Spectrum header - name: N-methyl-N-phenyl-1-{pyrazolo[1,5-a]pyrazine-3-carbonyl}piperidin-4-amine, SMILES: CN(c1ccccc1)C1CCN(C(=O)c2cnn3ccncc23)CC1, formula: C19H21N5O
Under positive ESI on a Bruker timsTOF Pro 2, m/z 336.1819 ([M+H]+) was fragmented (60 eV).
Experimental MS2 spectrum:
S, above 30% of base peak:
146.0354 [C7H4N3O+]
M, 5-30%:
118.0402 [C6H4N3+], 91.0295
Ion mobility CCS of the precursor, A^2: 177.8
